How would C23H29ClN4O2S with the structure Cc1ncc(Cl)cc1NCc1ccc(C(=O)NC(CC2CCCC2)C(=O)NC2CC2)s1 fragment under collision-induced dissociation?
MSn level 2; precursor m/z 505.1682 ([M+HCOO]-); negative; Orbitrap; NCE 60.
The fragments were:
over 30%: 138.0431, 141.0222, 221.1296. 5 to 30%: 41.9980, 82.9956, 108.0815, 222.0957, 237.0257.
